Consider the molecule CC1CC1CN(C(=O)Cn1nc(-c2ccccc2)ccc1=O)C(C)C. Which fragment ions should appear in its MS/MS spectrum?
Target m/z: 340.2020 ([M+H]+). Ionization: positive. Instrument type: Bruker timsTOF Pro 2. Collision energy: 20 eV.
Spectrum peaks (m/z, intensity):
**mid** 128.1444; 185.0717; 272.1395; 340.2021
**high** 213.0665
